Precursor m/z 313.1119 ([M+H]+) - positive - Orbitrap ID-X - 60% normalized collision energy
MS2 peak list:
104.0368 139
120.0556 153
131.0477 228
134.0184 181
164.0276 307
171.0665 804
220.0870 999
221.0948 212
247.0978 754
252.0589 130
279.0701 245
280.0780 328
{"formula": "C16H16N4OS", "smiles": "CSc1ccc(C(O)CNc2ncnc3ncccc23)cc1"}
